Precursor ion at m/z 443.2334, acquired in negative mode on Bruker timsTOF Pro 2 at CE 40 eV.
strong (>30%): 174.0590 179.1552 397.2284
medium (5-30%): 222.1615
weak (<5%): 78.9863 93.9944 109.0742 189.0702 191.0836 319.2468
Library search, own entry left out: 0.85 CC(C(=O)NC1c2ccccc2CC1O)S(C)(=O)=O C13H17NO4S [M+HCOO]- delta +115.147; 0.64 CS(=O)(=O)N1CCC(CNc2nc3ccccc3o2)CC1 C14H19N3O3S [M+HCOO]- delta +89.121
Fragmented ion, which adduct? [M+HCOO]-
Candidate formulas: C19H34N4O3S (+0.1 ppm), C17H39N2O4PS (-4.1 ppm), C16H33ClF2N6O (-5.1 ppm), C18H37Cl2FN4 (-6.9 ppm), C12H28F2N10O3 (+9.6 ppm); 56 CHNOPSFCl formulas within 10 ppm
Which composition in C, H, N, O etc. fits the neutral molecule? C19H34N4O3S
Exercise: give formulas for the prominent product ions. 397.2284 C19H33N4O3S-; 179.1552 C11H19N2-; 174.0590 C7H12NO2S-
Proposed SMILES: CC(C)CCn1ncc(C(=O)NCC2CCN(S(C)(=O)=O)CC2)c1C(C)C
